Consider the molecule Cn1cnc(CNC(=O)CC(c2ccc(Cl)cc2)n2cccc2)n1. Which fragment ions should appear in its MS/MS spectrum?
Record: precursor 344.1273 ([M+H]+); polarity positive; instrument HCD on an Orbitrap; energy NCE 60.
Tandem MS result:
"M/Z","rel_int"
"69.045","0.171"
"96.056","0.312"
"113.082","0.048"
"114.066","1.000"
"137.015","0.230"
"155.073","0.052"
"165.010","0.290"
"190.042","0.137"
